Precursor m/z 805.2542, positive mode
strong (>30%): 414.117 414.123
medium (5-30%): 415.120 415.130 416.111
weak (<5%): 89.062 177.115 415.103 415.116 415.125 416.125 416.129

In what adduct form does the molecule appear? [2M+Na]+. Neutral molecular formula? C17H21N5O4S. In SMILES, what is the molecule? CCc1noc2ncc(S(=O)(=O)NC3CCCOC3c3cnn(C)c3)cc12. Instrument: Bruker timsTOF Pro 2. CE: 20/40/60 eV combined. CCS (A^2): 270.6.
